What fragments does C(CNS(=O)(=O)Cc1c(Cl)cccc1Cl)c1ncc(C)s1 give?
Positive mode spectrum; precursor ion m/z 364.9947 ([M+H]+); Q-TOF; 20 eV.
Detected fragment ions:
strong (>30%): 158.977 364.995
medium (5-30%): 114.038 188.003 189.016 272.007 301.033
weak (<5%): 141.048
Collision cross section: 174.4
